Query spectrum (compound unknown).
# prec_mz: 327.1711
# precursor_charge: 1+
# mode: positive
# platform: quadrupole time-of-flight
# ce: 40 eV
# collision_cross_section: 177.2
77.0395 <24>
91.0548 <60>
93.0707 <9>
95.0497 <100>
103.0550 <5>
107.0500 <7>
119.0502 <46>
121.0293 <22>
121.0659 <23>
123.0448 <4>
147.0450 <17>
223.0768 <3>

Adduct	[M+H]+
Formula	C19H22N2O3
Smiles	NC1CCN(C(=O)c2ccccc2OCCOc2ccccc2)C1
